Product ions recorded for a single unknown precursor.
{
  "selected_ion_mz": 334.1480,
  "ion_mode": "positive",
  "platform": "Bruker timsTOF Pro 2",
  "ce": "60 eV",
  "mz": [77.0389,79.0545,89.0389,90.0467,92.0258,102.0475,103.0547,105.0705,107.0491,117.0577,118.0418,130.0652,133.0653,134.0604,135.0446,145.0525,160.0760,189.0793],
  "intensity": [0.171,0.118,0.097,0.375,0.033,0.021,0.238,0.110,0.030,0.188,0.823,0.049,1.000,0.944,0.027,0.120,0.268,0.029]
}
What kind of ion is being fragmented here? [M+H]+
Molecular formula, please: C18H23NO3S
Deduced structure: COc1ccc(-c2nc(CS(=O)CC3CCCCC3)co2)cc1
Library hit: 4-(cyclohexylmethanesulfinylmethyl)-2-(4-methoxyphenyl)-1,3-oxazole
